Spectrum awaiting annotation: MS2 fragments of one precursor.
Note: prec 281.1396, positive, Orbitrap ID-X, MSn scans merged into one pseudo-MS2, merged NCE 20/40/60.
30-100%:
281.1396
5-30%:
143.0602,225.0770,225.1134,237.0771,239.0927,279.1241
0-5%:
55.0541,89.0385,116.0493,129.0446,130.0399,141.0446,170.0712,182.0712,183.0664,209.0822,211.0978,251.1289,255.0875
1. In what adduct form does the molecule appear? [M+H]+
2. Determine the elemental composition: C16H16N4O
3. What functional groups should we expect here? aldehyde, benzene ring, pyrrolidine, pyrazole, pyrimidine
4. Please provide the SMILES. Cc1nn2c(nc(N3CCCC3)c3ccccc32)c1C=O
